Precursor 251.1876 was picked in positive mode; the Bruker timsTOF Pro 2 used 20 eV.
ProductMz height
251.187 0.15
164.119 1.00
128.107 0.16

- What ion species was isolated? [M+H]+
- Which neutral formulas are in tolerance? C10H23FN4O2 (-0.7 ppm), C11H27N2O2P (-2.8 ppm), C13H22N4O (+3.8 ppm); 6 CHNOPSFCl formulas within 10 ppm
- What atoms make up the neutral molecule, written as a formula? C13H22N4O
- Best-matching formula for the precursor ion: C13H23N4O+
- Index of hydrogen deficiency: 5
- What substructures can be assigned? tertiary amine; morpholine
- Predicted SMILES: C1COCCN1CC(C)Nc1nc(C)cnc1C
- What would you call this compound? 3,6-dimethyl-N-[1-(morpholin-4-yl)propan-2-yl]pyrazin-2-amine
